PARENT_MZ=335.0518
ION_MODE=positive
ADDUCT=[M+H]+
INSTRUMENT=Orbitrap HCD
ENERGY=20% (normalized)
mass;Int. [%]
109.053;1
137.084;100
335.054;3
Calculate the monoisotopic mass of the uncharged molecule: 334.0446. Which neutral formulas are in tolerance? C15H14N2O3S2 (-0.2 ppm), C10H7ClN10O2 (+1.0 ppm), C11H11FN2O9 (-1.0 ppm), C20H8F2O3 (+1.1 ppm), C23H7FO2 (+4.5 ppm); 55 CHNOPSFCl formulas within 5 ppm. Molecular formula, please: C15H14N2O3S2. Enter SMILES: CCOc1ccc(NS(=O)(=O)c2ccc3ncsc3c2)cc1.
